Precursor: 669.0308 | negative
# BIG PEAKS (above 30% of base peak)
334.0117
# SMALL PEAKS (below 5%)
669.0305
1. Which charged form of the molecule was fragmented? [2M-H]-
2. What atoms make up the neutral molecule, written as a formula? C11H8F3N3O4S
3. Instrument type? Bruker timsTOF Pro 2
4. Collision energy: 20 eV
5. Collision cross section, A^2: 228.6
